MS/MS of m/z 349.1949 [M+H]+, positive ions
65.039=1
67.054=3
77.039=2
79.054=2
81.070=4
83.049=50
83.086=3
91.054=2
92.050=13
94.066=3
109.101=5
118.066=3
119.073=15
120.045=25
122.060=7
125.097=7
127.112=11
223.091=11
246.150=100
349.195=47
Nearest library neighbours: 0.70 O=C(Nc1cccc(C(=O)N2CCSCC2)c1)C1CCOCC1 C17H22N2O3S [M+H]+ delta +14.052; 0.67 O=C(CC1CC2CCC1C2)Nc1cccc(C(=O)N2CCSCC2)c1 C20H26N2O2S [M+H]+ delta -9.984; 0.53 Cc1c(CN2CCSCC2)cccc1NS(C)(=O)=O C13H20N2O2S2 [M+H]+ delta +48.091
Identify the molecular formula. C19H28N2O2S
Major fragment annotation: 246.150 C15H20NO2+; 120.045 C7H6NO+; 83.049 C5H7O+
Enter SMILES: N(c1cccc(C(=O)N2CCSCC2)c1)C(C)CC1CCOCC1
Instrument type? Bruker timsTOF Pro 2
Collision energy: 20/40/60 eV combined
CCS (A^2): 183.5
